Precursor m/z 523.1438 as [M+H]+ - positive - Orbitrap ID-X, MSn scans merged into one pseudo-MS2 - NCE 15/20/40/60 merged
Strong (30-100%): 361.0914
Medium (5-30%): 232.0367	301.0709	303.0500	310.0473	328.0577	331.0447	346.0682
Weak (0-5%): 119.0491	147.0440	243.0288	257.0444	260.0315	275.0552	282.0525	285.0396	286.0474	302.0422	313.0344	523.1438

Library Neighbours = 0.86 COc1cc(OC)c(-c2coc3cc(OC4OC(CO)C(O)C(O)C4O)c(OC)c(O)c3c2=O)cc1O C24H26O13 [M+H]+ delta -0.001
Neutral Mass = 522.1373
Formula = C24H26O13
Fragments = 361.0914 C18H17O8+, 346.0682 C17H14O8+, 331.0447 C16H11O8+
Neutral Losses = C6H10O5 (an anhydrohexose) to 361.0914
Rdbe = 12
Np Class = Shikimates and Phenylpropanoids > Isoflavonoids
Smiles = COc1cc(-c2coc3cc(OC4OC(CO)C(O)C(O)C4O)c(OC)c(O)c3c2=O)cc(O)c1OC
Name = Iridin
